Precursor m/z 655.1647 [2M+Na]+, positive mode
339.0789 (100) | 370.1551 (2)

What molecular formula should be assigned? C16H16N2O3S. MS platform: Bruker timsTOF Pro 2. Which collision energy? 20 eV. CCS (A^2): 248.3.
